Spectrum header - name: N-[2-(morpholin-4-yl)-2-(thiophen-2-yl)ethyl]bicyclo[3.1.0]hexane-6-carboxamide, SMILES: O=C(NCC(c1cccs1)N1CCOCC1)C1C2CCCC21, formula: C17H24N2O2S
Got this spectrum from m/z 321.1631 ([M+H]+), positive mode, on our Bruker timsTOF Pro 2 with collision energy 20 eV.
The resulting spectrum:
  Peak m/z     Height      label
================================
  234.0954        100 C13H16NOS+
  109.0652         35     C7H9O+
  321.1629         10 C17H25N2O2S+
  236.0924          6
  126.0374          2    C6H8NS+
